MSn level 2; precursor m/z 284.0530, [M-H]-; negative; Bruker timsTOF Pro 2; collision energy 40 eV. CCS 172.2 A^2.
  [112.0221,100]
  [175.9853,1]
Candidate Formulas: C11H15N3O2S2 (-1.0 ppm), C10H11F4NO4 (-7.5 ppm), C22H7N (+8.5 ppm); 43 CHNOPSFCl formulas within 10 ppm
Formula: C11H15N3O2S2
Rdbe: 6
Smiles: CCc1ncc(S(=O)(=O)NC2(C#N)CC2(C)C)s1
